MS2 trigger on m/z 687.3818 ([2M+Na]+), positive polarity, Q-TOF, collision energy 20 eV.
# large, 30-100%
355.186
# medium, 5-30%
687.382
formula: C16H24N6O2
fragments: 355.186 C16H24N6NaO2+
